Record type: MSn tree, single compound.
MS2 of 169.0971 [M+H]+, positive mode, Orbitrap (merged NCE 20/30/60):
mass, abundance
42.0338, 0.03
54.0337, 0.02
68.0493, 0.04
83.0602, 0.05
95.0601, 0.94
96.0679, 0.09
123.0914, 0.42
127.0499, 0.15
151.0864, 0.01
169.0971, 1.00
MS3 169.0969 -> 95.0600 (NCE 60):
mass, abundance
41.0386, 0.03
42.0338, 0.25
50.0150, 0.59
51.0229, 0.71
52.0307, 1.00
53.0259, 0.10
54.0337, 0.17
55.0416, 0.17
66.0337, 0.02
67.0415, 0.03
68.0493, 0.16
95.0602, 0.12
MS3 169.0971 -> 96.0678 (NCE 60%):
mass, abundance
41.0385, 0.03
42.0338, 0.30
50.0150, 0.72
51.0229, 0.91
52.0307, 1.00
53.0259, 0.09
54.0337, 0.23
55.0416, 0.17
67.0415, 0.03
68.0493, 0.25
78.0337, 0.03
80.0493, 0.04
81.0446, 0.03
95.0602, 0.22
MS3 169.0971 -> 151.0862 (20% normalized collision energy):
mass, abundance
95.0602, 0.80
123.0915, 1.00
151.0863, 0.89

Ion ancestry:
C8H13N2O2+ -(C3H6O2)-> C5H7N2+
C8H13N2O2+ -(C3H5O2)-> C5H8N2+
C8H13N2O2+ -(H2O)-> C8H11N2O+
What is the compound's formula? C8H12N2O2
Inferred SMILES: CC(Cc1ccnn1C)C(=O)O
